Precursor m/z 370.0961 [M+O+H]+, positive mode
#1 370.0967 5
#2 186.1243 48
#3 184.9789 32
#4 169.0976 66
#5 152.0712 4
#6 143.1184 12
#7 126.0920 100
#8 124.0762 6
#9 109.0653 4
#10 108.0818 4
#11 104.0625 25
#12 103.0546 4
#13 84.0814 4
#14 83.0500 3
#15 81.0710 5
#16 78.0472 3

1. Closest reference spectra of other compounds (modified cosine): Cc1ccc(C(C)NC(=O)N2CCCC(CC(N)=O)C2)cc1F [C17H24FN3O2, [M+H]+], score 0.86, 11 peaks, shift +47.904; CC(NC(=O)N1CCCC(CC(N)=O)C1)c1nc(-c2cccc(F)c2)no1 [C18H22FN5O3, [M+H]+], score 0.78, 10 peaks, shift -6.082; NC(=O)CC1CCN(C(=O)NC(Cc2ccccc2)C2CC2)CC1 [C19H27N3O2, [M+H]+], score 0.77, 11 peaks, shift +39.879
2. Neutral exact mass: 353.0949
3. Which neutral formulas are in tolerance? C18H21Cl2NO2 (-2.9 ppm), C9H23Cl2FN5O2P (-3.2 ppm), C15H20N3O3PS (-6.8 ppm); 99 CHNOPSFCl formulas within 10 ppm
4. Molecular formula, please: C18H21Cl2NO2
5. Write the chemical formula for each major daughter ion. 152.0712 C8H10NO2+, 126.0920 C7H12NO+, 124.0762 C7H10NO+, 109.0653 C7H9O+, 108.0818 C7H10N+, 103.0546 C8H7+, 84.0814 C5H10N+, 81.0710 C6H9+
6. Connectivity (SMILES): CC1(C)C(C=C(Cl)c2ccc(Cl)cc2)C1C(=O)N1CCC(O)C1
7. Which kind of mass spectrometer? Bruker timsTOF Pro 2
8. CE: stepped 20/40/60 eV
9. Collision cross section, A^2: 184.7
